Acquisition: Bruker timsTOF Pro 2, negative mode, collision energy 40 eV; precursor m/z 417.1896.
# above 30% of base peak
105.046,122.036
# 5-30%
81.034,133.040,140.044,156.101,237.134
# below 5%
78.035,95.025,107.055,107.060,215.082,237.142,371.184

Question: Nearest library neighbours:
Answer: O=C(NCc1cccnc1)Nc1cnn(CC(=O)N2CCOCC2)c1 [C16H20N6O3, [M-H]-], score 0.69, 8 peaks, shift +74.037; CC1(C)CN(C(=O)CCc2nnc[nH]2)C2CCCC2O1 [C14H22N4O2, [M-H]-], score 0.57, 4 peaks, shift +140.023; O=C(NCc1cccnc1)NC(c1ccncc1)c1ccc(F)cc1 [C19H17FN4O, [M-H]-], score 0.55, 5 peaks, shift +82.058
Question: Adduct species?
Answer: [M+HCOO]-
Question: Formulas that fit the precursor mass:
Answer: C26H28S (+0.6 ppm), C18H24N6O3 (+1.1 ppm), C20H30F2O2S (-5.5 ppm), C11H29N6O6P (+7.5 ppm), C15H34ClN2O4P (-8.3 ppm); 69 CHNOPSFCl formulas within 10 ppm
Question: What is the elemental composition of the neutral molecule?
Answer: C18H24N6O3
Question: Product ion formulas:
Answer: 237.134 C11H17N4O2-; 156.101 C8H14NO2-; 133.040 C7H5N2O-; 122.036 C5H4N3O-; 107.060 C6H7N2-; 105.046 C6H5N2-; 95.025 C4H3N2O-; 81.034 C5H5O-
Question: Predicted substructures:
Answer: amide, urea, pyridine, morpholine, pyrazole
Question: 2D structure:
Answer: CC1CN(C(=O)Cn2cc(NC(=O)NCc3cccnc3)cn2)CC(C)O1
